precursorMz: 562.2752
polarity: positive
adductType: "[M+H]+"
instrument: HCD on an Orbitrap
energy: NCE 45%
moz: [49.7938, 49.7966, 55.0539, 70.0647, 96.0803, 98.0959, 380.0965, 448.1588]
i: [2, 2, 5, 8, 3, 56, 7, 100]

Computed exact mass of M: 561.2675. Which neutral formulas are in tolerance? C27H34F3N7O3 (+0.7 ppm), C24H44ClN7O2S2 (-1.3 ppm), C17H40F5N9O2S2 (+2.3 ppm); 154 CHNOPSFCl formulas within 5 ppm. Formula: C27H34F3N7O3. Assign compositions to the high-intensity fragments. 448.1588 C21H21F3N5O3+, 380.0965 C16H13F3N5O3+, 98.0959 C6H12N+, 70.0647 C4H8N+, 55.0539 C4H7+. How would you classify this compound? Pyrimidodiazepines. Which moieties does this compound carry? amide; lactam; methoxy; tertiary amine; aniline nitrogen; benzene ring; piperidine. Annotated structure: c1(C(=O)NC2CCN(C)CC2)cc(OC)c(Nc2ncc3c(n2)N(C2CCCC2)CC(F)(F)C(=O)N3C)cc1F.
